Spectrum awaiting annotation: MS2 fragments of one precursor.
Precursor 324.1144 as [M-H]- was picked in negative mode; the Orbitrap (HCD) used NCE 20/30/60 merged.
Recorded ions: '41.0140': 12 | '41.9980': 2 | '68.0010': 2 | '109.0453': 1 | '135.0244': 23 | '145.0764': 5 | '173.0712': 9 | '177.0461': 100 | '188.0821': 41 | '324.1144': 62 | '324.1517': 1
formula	C18H16FN3O2
smiles	Cc1ccc(C)c(-c2nnc(NC(=O)Cc3ccc(F)cc3)o2)c1
